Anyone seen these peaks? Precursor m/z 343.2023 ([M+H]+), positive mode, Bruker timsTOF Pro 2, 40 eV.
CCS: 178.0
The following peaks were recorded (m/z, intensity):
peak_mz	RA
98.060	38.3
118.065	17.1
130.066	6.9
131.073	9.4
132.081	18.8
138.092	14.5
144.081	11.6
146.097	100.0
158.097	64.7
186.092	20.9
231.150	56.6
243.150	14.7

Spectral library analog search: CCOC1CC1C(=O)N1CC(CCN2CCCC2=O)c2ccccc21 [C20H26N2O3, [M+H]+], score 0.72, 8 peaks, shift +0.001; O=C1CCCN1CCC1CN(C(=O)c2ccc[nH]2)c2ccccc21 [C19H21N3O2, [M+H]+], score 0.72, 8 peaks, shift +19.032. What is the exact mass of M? 342.1943. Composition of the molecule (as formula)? C20H26N2O3. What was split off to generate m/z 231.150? C6H8O2. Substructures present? amide, lactam, benzene ring. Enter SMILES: O=C1CCCN1CCC1CN(C(=O)COCC2CC2)c2ccccc21.
